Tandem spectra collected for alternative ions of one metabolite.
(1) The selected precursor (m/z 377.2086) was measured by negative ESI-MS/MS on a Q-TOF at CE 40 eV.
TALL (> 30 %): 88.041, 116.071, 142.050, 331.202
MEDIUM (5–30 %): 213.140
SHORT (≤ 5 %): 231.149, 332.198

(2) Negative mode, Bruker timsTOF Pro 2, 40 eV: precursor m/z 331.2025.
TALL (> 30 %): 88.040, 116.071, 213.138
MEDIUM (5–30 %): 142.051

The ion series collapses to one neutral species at 332.2104 from 377.2086 as [M+HCOO]-, 332.2098 from 331.2025 as [M-H]-.
Question: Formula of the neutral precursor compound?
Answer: C19H28N2O3
Question: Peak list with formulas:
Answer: from the [M+HCOO]- precursor, 331.202 C19H27N2O3-; 213.140 C14H17N2-; 142.050 C6H8NO3-; 116.071 C5H10NO2-; 88.041 C3H6NO2-
Question: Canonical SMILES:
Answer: O=C(NCC1(O)CCOC1)NCC1(Cc2ccccc2)CCCC1
